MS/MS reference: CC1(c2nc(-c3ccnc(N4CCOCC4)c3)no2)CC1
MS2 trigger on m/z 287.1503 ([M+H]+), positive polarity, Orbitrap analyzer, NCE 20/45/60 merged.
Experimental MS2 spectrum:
m/z 55.054  48 C4H7+, 91.029  38 C5H3N2+, 137.035  39, 146.071  156 C8H8N3+, 162.066  612, 206.093  131, 243.124  159 C13H15N4O+, 287.150  999 C15H19N4O2+.
